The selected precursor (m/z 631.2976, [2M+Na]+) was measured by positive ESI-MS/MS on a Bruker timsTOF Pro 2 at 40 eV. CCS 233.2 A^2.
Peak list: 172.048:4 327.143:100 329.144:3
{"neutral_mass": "304.1535", "formula": "C15H20N4O3", "fragments": "327.143 C15H20N4NaO3+; 172.048 C7H7N3NaO+", "groups": "amide; pyrazole", "smiles": "CC1(C)CCC(CNC(=O)c2cc(Cn3cccn3)on2)O1"}
